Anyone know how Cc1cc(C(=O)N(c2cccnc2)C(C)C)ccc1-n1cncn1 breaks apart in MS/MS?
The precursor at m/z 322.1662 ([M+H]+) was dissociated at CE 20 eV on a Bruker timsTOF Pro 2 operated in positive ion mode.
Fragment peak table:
322.167 100, 280.120 18, 227.130 14, 185.083 81, 96.044 6
CCS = 185.4
